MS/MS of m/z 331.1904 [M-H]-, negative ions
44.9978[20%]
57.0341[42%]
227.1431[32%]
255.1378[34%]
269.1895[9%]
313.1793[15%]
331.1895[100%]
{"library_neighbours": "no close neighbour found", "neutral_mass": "332.1988", "candidate_formulas": "C15H29ClN4O2 (-0.7 ppm), C11H27F3N6S (+2.0 ppm), C18H30F2OS (-2.6 ppm), C20H28O4 (-3.3 ppm), C8H26ClFN10O (+4.0 ppm); 12 CHNOPSFCl formulas within 5 ppm", "formula": "C20H28O4", "fragments": "255.1378 C17H19O2-; 227.1431 C16H19O-; 57.0341 C3H5O-", "instrument": "Orbitrap ID-X", "collision_energy": "NCE 60"}
